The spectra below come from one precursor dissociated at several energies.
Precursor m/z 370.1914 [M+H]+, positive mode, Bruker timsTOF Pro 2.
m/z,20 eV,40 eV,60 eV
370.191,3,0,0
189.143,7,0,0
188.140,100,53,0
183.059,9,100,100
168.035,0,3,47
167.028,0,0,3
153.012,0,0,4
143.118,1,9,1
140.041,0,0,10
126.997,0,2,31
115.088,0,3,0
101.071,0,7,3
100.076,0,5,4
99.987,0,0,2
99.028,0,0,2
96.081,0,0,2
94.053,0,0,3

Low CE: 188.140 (C8H18N3O2+) most intense. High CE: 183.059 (C8H11N2OS+) most intense.
Fragments: 188.140 C8H18N3O2+; 183.059 C8H11N2OS+; 126.997 C4H3N2OS+
Formula: C16H27N5O3S
Smiles: CN(CC(N)=O)CC1CN(C(=O)Nc2ncc(C(C)(C)C)s2)CCO1
